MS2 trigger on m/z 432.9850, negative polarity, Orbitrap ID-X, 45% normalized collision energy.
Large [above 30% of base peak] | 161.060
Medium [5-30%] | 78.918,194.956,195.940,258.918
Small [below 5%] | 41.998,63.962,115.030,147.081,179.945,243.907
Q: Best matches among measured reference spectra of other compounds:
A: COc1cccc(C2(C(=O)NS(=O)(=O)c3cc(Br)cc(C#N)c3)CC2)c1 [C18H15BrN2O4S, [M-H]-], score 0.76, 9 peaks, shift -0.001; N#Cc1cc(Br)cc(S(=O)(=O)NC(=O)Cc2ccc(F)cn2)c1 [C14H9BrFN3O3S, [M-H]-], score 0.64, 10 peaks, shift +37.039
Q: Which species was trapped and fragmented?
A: [M-H]-
Q: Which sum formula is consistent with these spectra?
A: C18H15BrN2O4S
Q: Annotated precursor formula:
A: C18H14BrN2O4S-
Q: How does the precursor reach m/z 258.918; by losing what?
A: C11H10O2
Q: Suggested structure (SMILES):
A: Cc1cc2c(cc1C)C(C(=O)NS(=O)(=O)c1cc(Br)cc(C#N)c1)CO2
